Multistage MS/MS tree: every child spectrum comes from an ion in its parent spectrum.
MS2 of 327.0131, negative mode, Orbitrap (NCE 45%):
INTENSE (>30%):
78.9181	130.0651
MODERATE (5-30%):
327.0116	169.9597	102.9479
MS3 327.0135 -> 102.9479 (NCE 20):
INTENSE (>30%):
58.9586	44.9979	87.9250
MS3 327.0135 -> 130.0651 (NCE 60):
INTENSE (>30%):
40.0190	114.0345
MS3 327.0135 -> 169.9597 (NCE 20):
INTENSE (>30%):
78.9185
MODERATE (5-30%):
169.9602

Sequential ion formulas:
C16H12BrN2O- -(C10H7NO)-> C6H5BrN-
1. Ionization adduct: [M-H]-
2. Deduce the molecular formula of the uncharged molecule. C16H13BrN2O
3. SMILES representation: Cc1ccc(C2C=NN(c3ccc(Br)cc3)C2=O)cc1
